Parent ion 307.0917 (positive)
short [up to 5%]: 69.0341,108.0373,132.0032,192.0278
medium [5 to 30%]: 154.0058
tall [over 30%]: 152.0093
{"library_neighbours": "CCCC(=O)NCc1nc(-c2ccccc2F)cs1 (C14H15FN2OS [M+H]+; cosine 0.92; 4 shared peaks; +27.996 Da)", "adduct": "[M+H]+", "formula": "C15H15FN2O2S", "smiles": "O=C(NCc1nc(-c2ccccc2F)cs1)C1CCOC1", "name": "N-{[4-(2-fluorophenyl)-1,3-thiazol-2-yl]methyl}oxolane-3-carboxamide", "instrument": "Bruker timsTOF Pro 2", "collision_energy": "60 eV", "ccs": "167.8"}
